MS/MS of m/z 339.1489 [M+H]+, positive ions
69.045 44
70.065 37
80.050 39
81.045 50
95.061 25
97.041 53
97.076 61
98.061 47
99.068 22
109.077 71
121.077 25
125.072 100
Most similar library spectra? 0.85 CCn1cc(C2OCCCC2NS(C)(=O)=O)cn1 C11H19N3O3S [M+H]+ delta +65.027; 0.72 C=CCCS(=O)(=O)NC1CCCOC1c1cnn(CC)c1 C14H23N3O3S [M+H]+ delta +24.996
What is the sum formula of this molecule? C15H22N4O3S
Deduce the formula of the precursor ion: C15H23N4O3S+
Annotate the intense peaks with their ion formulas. 125.072 C6H9N2O+, 109.077 C6H9N2+, 97.076 C5H9N2+
What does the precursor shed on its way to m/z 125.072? C9H14N2O2S
Detected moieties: nitrile; sulfonamide; pyrazole
Structure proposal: CCn1cc(C2OCCCC2NS(=O)(=O)CC2(C#N)CC2)cn1
MS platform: Bruker timsTOF Pro 2
CE: 60 eV
CCS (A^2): 175.1
